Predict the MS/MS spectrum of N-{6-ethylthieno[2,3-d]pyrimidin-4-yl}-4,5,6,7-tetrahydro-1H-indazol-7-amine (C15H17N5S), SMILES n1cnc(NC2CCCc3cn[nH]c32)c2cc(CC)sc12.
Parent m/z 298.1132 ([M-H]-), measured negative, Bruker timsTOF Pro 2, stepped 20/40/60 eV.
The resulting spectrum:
162.013 16
163.021 32
178.044 100
